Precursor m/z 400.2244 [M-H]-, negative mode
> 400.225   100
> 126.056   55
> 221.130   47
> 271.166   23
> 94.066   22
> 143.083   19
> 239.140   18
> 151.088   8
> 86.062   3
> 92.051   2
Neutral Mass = 401.2315
Candidate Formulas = C22H31N3O4 (+0.5 ppm), C22H37ClFNS (-0.6 ppm), C12H29F2N9O4 (+1.5 ppm); 58 CHNOPSFCl formulas within 10 ppm
Formula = C22H31N3O4
Precursor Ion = C22H30N3O4-
Smiles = COC1(CO)CCN(C(=O)C(Cc2c[nH]c3ccccc23)NC(=O)C(C)C)CC1
Instrument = Bruker timsTOF Pro 2
Collision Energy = stepped 20/40/60 eV
Ccs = 198.0
